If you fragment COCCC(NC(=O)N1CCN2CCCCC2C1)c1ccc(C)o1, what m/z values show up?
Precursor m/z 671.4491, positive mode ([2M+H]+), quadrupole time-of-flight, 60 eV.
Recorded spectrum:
**large** 141.138,151.076
**medium** 121.065,123.080,167.118,208.096,283.107
**small** 75.046
CCS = 259.9
